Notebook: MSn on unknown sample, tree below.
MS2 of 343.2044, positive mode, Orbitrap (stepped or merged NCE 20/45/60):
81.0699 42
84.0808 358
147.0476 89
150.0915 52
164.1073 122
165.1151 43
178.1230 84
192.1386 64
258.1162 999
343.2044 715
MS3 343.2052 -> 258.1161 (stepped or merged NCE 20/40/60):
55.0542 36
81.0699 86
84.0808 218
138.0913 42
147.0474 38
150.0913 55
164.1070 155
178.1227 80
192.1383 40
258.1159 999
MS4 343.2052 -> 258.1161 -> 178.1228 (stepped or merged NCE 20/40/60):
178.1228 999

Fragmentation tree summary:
C17H31N2O3S+ -(C5H11N)-> C12H20NO3S+ -(CH4O2S)-> C11H16NO+
Question: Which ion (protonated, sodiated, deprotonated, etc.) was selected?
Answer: [M+H]+
Question: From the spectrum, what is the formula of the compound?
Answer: C17H30N2O3S
Question: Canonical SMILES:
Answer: O=C(CC1CCCS(=O)(=O)C1)N1CCCC1CN1CCCCC1
